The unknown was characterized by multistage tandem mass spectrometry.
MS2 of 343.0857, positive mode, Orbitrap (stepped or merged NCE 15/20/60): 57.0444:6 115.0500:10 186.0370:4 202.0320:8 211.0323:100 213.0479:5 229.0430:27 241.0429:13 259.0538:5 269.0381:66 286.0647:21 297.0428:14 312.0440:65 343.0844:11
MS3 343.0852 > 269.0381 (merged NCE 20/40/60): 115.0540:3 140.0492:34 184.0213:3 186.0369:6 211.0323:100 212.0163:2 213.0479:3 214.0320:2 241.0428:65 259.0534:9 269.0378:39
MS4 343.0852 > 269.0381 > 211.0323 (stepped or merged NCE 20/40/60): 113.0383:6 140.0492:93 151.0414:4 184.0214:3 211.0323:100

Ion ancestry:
C16H15N4O3S+ -(C2H6N2O)-> C14H9N2O2S+ -(C2H2O2)-> C12H7N2S+
PRECURSOR_TYPE: [M+H]+
Proposed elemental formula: C16H14N4O3S
Report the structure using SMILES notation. c12cc(-c3ccccc3)sc1ncn(CC(=O)NC(=O)NC)c2=O
